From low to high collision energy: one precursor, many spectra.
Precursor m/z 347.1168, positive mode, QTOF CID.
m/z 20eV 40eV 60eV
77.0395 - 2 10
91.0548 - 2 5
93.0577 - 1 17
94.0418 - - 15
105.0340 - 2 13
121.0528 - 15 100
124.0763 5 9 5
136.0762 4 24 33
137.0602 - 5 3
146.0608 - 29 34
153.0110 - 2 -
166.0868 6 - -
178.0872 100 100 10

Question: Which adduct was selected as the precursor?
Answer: [M+H]+
Question: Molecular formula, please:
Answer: C18H19ClN2O3
Question: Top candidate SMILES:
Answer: c1cc(OC)c(NC(C)=O)cc1CNC(=O)c1cccc(Cl)c1C
Question: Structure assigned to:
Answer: 3-chloro-N-[(3-acetamido-4-methoxyphenyl)methyl]-2-methylbenzamide
